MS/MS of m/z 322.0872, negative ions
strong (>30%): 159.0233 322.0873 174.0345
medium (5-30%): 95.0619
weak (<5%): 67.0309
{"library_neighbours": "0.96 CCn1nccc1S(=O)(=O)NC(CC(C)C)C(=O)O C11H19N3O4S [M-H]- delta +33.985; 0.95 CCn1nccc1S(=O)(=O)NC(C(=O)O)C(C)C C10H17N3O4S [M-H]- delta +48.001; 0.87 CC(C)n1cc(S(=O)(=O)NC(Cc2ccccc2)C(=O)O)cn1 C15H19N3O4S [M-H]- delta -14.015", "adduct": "[M-H]-", "neutral_mass": "323.0940", "candidate_formulas": "C9H20F2NO7P (-0.2 ppm), C14H17N3O4S (+1.5 ppm), C8H19F2N3O6S (-5.5 ppm), C16H18ClNO4 (+6.3 ppm); 63 CHNOPSFCl formulas within 10 ppm", "formula": "C14H17N3O4S", "fragments": "174.0345 C5H8N3O2S-; 159.0233 C5H7N2O2S-; 95.0619 C5H7N2-", "smiles": "O=C(O)C(Cc1ccccc1)NS(=O)(=O)c1ccnn1CC", "instrument": "Bruker timsTOF Pro 2", "collision_energy": "20 eV", "ccs": "168.3"}
